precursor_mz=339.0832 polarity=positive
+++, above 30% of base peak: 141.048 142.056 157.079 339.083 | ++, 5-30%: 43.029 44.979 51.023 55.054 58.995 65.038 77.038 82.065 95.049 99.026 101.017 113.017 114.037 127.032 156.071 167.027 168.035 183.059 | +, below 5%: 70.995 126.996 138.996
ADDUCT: [M+H]+
FORMULA: C15H18N2O3S2
PRECURSOR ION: C15H19N2O3S2+
FRAGMENTS: 183.059 C8H11N2OS+; 167.027 C7H7N2OS+; 157.079 C7H13N2S+; 142.056 C6H10N2S+; 141.048 C6H9N2S+
SMILES: CC(C)(C)c1csc(NC(=O)CS(=O)(=O)c2ccccc2)n1
INSTRUMENT: Orbitrap ID-X, MSn scans merged into one pseudo-MS2
COLLISION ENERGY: merged NCE 20/40/45/60
